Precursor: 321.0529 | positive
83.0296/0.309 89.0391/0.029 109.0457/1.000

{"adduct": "[M+H]+", "neutral_mass": "320.0453", "formula": "C15H13FN2OS2", "fragments": "109.0457 C7H6F+", "diagnostic_ions": "109.0457 = fluorobenzyl", "smiles": "CCn1c(SCc2cccc(F)c2)nc2ccsc2c1=O", "instrument": "Bruker timsTOF Pro 2", "collision_energy": "60 eV", "ccs": "165.9"}
